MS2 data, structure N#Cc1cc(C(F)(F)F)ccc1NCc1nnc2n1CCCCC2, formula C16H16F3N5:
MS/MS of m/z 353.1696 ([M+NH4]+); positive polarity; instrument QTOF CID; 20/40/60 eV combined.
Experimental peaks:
84.081 22
112.076 89
127.036 100
129.103 27
155.031 59
199.145 60
353.168 25
